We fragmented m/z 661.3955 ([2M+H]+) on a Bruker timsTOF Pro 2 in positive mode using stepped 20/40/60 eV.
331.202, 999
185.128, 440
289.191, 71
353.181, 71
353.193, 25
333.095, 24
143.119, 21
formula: C19H26N2O3
precursor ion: C38H53N4O6+
fragments: 331.202 C19H27N2O3+; 289.191 C17H25N2O2+; 185.128 C9H17N2O2+
smiles: CC(=O)N1CCOC2CCN(C(=O)Cc3cc(C)ccc3C)CC21
